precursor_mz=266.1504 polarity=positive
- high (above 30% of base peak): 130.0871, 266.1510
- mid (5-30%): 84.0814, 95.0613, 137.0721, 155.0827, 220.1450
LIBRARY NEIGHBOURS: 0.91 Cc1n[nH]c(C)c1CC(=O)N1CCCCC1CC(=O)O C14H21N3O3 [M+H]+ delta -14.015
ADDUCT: [M+H]+
NEUTRAL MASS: 265.1426
FORMULA: C13H19N3O3
DIAGNOSTIC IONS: 84.0814 = tetrahydropyridinium (piperidine type)
GROUPS: carboxylic acid; amide; piperidine; pyrazole
SMILES: Cn1nccc1CCC(=O)N1CCCCC1C(=O)O
INSTRUMENT: Bruker timsTOF Pro 2
COLLISION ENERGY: 20 eV
CCS: 159.4
